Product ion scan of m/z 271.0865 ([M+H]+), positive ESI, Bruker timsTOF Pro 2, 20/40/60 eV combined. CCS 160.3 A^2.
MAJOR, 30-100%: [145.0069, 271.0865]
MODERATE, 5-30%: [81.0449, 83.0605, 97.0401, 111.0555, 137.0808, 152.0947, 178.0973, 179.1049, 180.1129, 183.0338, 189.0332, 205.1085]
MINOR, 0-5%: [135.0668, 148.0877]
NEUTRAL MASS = 270.0787
PRECURSOR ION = C10H15N4O3S+
FRAGMENTS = 145.0069 C4H5N2O2S+; 83.0605 C4H7N2+; 81.0449 C4H5N2+
FORMULA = C10H14N4O3S
RDBE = 6
GROUPS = aniline nitrogen, sulfonamide, pyrazole
SMILES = CC(C)c1cc(NS(=O)(=O)c2cnn(C)c2)no1
